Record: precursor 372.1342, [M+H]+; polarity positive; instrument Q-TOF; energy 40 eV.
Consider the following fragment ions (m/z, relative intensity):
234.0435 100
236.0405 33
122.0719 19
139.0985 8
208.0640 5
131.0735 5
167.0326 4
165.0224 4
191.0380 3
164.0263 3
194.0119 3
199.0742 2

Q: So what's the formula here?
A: C17H18ClN7O
Q: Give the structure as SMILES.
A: Cc1cc(NC(=O)NCCNc2cnccn2)nn1-c1ccccc1Cl
